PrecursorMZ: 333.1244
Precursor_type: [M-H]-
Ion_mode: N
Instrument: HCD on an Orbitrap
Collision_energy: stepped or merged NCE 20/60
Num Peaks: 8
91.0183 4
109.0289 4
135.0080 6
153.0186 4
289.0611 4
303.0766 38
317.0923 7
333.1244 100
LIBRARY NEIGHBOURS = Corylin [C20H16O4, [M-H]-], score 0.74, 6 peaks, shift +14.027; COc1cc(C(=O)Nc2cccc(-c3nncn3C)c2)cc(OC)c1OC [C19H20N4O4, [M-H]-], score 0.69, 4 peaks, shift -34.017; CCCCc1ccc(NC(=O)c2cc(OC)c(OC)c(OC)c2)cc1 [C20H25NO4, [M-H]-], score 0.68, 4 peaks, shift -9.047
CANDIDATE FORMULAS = C20H18N2O3 (-0.2 ppm), C18H20F2N2S (+0.5 ppm), C16H22F3O2P (+2.2 ppm), C10H24F2N4O2S2 (+2.4 ppm), C9H21ClF2N6O3 (-4.5 ppm); 29 CHNOPSFCl formulas within 5 ppm
FORMULA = C20H18N2O3
PRECURSOR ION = C20H17N2O3-
FRAGMENTS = 317.0923 C19H13N2O3-; 303.0766 C18H11N2O3-; 289.0611 C17H9N2O3-
CLASS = Organoheterocyclic compounds > Benzopyrans
SMILES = CC(C)c1oc2cc(O)ccc2c(=O)c1-c1nc2ccccc2n1C
